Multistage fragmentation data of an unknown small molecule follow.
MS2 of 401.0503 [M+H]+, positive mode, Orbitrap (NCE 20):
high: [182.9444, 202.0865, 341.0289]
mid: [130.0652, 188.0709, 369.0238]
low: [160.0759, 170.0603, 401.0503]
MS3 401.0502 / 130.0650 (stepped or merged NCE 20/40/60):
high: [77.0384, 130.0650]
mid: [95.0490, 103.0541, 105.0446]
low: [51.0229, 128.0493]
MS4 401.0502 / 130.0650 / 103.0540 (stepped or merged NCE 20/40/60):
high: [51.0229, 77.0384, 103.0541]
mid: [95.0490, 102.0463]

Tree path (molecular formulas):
C19H18BrN2O3+, minus C10H10BrNO3 gives C9H8N+, minus CHN gives C8H7+
Question: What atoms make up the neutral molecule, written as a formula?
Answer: C19H17BrN2O3
Question: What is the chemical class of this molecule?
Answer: Benzenoids > Benzene and substituted derivatives > Benzoic acids and derivatives
Question: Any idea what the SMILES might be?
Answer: COC(=O)C(Cc1c[nH]c2ccccc12)NC(=O)c1ccc(Br)cc1
